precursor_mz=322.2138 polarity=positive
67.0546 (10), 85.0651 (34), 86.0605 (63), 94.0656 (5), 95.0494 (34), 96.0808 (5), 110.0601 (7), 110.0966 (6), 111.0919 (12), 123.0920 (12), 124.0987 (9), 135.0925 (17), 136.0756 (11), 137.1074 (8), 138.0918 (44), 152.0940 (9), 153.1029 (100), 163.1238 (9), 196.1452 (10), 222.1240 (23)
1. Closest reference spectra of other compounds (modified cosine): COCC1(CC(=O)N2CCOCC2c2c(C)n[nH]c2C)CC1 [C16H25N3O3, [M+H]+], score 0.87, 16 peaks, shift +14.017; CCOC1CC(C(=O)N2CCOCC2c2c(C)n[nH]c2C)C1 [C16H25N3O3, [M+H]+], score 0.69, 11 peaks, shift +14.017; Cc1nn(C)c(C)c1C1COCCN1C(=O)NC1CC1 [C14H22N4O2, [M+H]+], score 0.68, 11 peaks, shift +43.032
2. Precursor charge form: [M+H]+
3. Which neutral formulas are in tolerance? C15H32NO4P (-1.2 ppm), C10H27N9OS (+1.9 ppm), C17H27N3O3 (+4.0 ppm), C12H25F2N7O (-7.3 ppm), C10H24FN9O2 (+8.8 ppm); 16 CHNOPSFCl formulas within 10 ppm
4. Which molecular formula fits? C17H27N3O3
5. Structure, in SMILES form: COC1(CC(=O)N2CCOCC2c2c(C)nn(C)c2C)CCC1
6. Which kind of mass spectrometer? Bruker timsTOF Pro 2
7. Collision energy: 40 eV
8. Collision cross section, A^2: 176.4
